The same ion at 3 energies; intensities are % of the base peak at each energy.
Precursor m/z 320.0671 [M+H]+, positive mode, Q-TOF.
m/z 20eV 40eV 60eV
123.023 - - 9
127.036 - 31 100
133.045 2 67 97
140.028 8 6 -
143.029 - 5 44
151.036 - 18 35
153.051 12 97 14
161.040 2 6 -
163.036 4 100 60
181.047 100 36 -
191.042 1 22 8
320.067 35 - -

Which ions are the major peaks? 191.042 C10H5F2N2+; 153.051 C9H7F2+; 151.036 C9H5F2+; 133.045 C9H6F+; 127.036 C7H5F2+
Molecular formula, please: C15H11F2N3OS
Candidate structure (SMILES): Cc1nc(-c2noc(C3CC3c3ccc(F)cc3F)n2)cs1
